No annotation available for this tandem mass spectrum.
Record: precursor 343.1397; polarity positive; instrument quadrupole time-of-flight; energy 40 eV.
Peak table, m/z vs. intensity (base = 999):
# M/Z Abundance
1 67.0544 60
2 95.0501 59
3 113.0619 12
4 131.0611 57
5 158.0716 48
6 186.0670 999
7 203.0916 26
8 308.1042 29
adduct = [M+H]+
formula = C17H18N4O4
smiles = NC(=O)c1ccn(-c2ccccc2NC(=O)C2CCC(C(=O)O)C2)n1
name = rac-(1R,3S)-3-{[2-(3-carbamoyl-1H-pyrazol-1-yl)phenyl]carbamoyl}cyclopentane-1-carboxylic acid
